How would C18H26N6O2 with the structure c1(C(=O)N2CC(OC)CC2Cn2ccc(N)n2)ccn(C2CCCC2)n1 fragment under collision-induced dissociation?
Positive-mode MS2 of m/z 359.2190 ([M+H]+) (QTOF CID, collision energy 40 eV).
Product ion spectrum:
intense [> 30 %]:
276.1715 [C15H22N3O2+], 208.1088 [C10H14N3O2+]
moderate [5–30 %]:
163.0873 [C9H11N2O+], 95.0246 [C4H3N2O+], 114.0921 [C6H12NO+]
faint [≤ 5 %]:
82.0662 [C5H8N+]
Collision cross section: 191.6
